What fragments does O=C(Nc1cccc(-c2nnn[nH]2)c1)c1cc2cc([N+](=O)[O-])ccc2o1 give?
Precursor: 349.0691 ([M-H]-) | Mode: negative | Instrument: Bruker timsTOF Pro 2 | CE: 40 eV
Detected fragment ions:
Medium [5-30%]: 138.0186 / 158.0366 / 218.0605 [C15H8NO-] / 235.0627 / 246.0561 / 247.0633 / 262.0516 / 265.0630 [C15H9N2O3-]
Tall [30-100%]: 142.0300 [C9H4NO-] / 162.0192 [C8H4NO3-] / 217.0539 / 234.0562 [C15H8NO2-]
